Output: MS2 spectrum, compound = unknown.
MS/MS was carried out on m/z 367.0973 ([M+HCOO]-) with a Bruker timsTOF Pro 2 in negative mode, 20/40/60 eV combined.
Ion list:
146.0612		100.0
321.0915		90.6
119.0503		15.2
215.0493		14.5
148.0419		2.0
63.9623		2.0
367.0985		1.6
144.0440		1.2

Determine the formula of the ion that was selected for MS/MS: C16H19N2O6S-. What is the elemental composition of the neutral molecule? C15H18N2O4S. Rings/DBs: 8. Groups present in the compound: sulfone; urea; benzene ring; furan. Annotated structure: O=C(NCc1cc2ccccc2o1)NCC1CCS(=O)(=O)C1.
